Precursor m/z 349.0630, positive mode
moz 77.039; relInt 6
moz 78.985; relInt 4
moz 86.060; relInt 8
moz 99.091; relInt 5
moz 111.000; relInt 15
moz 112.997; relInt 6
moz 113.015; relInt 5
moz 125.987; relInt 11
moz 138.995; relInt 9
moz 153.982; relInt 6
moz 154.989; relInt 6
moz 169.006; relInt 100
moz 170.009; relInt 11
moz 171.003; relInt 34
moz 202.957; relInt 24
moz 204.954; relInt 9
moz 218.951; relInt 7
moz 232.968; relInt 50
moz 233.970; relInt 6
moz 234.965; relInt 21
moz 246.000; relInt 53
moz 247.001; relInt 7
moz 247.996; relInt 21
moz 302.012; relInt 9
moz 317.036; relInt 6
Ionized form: [M+H]+. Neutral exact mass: 348.0547. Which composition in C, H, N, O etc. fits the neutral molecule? C13H17ClN2O5S. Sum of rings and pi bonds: 6. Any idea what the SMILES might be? COC(=O)c1ccc(Cl)cc1S(=O)(=O)N(C)CC(=O)N(C)C. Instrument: Bruker timsTOF Pro 2. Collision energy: 40 eV. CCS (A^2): 171.3.
